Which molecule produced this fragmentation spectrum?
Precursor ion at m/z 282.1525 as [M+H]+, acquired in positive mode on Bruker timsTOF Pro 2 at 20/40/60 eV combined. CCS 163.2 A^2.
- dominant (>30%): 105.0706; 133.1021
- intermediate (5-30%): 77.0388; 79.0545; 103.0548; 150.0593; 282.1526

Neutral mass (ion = [M+H]+): 282.1525 - 1.0073 = 281.1452 Da.
formula_candidates=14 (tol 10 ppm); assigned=C15H23NO2S; error=+1.0 ppm; rdbe=5
Fragments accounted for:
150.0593 C5H12NO2S+, loss of C10H12
133.1021 C10H13+, loss of C5H11NO2S
105.0706 C8H9+, loss of C7H15NO2S
103.0548 C8H7+, loss of C7H17NO2S
79.0545 C6H7+, loss of C9H17NO2S
77.0388 C6H5+, loss of C9H19NO2S; phenyl
Note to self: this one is Cc1ccccc1CC(C)NCC1CCCS1(=O)=O, C15H23NO2S.
